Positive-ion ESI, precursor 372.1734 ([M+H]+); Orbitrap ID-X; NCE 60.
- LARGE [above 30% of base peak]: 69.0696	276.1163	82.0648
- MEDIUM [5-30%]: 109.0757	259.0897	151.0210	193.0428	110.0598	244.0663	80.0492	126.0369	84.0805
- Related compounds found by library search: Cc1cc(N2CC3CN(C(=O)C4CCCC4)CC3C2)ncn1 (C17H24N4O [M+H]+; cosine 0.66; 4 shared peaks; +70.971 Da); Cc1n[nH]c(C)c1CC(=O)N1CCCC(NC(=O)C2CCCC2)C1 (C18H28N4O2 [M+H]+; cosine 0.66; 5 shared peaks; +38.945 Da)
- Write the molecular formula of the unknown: C20H25N3O2S
- Calculated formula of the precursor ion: C20H26N3O2S+
- Molecular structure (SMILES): COc1ccccc1-c1nnc(C2CCN(C(=O)C3CCCC3)CC2)s1
